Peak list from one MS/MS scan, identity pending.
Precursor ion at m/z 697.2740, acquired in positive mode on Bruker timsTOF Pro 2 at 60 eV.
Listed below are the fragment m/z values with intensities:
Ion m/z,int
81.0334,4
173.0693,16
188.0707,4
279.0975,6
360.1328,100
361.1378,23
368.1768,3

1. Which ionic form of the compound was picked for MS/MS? [2M+Na]+
2. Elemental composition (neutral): C19H19N3O3
3. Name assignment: N-(2-cyanoethyl)-6-ethoxy-N-[(furan-2-yl)methyl]-1H-indole-2-carboxamide
4. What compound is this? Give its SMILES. CCOc1ccc2cc(C(=O)N(CCC#N)Cc3ccco3)[nH]c2c1
